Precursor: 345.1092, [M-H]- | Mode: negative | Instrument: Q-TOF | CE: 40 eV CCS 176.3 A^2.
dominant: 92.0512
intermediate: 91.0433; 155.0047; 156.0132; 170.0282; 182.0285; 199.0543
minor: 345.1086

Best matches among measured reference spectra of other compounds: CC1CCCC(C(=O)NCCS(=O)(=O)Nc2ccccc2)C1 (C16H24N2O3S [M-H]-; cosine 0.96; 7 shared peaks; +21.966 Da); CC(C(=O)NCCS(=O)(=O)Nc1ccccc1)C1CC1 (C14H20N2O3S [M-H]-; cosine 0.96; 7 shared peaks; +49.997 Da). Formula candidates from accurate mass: C15H20F2N2O3S (+0.6 ppm), C14H22ClF3O4 (+1.7 ppm), C20H17F3O2 (-4.6 ppm), C11H20F2N2O8 (-6.6 ppm), C17H27ClOS2 (-7.8 ppm); 87 CHNOPSFCl formulas within 10 ppm. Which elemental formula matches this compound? C15H20F2N2O3S. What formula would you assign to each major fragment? 199.0543 C8H11N2O2S-, 182.0285 C8H8NO2S-, 170.0282 C7H8NO2S-. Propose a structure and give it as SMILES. O=S(=O)(CCNC(=O)C1CCC(F)(F)CC1)Nc1ccccc1.
